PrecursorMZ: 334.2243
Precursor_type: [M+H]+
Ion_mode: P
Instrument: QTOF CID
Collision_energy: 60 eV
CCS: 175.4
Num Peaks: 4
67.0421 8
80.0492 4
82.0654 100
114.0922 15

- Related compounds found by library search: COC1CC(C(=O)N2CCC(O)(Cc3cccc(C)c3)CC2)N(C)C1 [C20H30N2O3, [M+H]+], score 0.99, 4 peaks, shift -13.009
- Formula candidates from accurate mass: C17H27N5O2 (+1.6 ppm), C14H28FN5O3 (-1.8 ppm), C17H35NOS2 (+3.1 ppm), C12H28ClN9 (+4.2 ppm), C15H26F3N5 (+9.0 ppm); 13 CHNOPSFCl formulas within 10 ppm
- Chemical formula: C17H27N5O2
- Interpreted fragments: 114.0922 C6H12NO+, 82.0654 C5H8N+, 80.0492 C5H6N+, 67.0421 C4H5N+
- Functional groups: amide; methoxy; tertiary amine; piperidine; pyrrolidine
- Annotation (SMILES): COC1CC(C(=O)N2CCC(N(C)c3cccnn3)CC2)N(C)C1
